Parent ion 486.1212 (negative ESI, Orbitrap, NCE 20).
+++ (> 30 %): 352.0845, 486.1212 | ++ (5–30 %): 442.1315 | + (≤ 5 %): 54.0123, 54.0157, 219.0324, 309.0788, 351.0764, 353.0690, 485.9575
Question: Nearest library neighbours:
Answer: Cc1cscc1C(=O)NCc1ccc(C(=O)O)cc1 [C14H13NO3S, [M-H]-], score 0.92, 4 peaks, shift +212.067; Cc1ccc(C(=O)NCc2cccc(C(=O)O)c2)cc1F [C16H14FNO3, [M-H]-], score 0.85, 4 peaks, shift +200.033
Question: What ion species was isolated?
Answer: [M-H]-
Question: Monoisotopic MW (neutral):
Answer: 487.1299
Question: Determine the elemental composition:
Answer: C27H22ClN3O4
Question: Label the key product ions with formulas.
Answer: 442.1315 C26H21ClN3O2-; 352.0845 C19H15ClN3O2-
Question: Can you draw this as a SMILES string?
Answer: c12ccc(Cl)cc1-c1c(c(C(=O)N(Cc3ccccc3)Cc3ccc(C(=O)O)cc3)nn1C)CO2
Question: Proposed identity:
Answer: Nidufexor
